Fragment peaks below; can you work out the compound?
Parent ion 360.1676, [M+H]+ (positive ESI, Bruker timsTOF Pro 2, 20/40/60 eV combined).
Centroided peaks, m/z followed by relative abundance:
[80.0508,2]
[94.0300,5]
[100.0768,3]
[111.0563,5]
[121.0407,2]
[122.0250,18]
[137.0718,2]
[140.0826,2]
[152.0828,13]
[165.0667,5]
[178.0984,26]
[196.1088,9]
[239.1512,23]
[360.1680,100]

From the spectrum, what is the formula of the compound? C17H21N5O4
Q: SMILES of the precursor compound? C1C(CN(C)c2nccn(C)c2=O)OCCN1C(=O)c1cccnc1O
Any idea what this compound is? 3-({[4-(2-hydroxypyridine-3-carbonyl)morpholin-2-yl]methyl}(methyl)amino)-1-methyl-1,2-dihydropyrazin-2-one
